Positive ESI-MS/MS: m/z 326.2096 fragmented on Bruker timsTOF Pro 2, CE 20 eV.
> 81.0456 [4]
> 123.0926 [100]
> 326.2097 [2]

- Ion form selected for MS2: [M+H]+
- Monoisotopic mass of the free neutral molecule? 325.2015
- Determine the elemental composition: C17H23N7
- Which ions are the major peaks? 123.0926 C7H11N2+, 81.0456 C4H5N2+
- What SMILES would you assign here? CCCn1cc(CN2CCCN(c3nccnc3C#N)CC2)cn1
